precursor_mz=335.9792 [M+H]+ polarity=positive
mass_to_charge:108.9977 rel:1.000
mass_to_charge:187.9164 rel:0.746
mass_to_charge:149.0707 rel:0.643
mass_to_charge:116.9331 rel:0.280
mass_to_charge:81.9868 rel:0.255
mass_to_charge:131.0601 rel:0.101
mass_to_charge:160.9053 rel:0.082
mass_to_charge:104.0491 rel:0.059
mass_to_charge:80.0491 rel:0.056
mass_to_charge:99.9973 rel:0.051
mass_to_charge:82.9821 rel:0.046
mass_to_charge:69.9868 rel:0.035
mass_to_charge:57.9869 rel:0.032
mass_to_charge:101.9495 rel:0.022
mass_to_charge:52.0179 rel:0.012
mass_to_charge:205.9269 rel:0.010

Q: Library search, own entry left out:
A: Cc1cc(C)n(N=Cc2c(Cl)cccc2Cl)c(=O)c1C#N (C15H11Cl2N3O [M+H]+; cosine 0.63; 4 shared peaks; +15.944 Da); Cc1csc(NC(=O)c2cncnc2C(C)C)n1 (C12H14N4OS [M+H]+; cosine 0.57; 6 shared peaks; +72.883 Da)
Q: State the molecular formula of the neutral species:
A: C13H10BrN3OS
Q: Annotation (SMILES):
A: Cc1cc(C)n(N=Cc2ccc(Br)s2)c(=O)c1C#N
Q: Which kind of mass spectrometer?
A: Orbitrap ID-X
Q: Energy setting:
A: NCE 60
